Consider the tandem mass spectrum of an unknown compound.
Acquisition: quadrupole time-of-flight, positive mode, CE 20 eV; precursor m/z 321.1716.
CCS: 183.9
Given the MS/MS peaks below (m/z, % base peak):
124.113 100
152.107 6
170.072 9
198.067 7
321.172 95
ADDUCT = [M+H]+
FORMULA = C19H20N4O
GROUPS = secondary amine; benzene ring; pyridine; pyrrolidine
SMILES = c1cc(-c2noc(C34CCCCC3NCC4)n2)c2cccnc2c1
NAME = rac-5-{5-[(3aR,7aS)-octahydro-1H-indol-3a-yl]-1,2,4-oxadiazol-3-yl}quinoline
